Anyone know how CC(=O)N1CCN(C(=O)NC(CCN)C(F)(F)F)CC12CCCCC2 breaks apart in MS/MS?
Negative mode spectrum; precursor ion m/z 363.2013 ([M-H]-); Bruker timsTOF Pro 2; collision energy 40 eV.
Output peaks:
big peaks (over 30%): 195.1508 | mid-size peaks (5 to 30%): 101.0722,138.0922,147.0375 | small peaks (up to 5%): 153.1395,193.1337
Ion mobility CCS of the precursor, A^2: 182.9
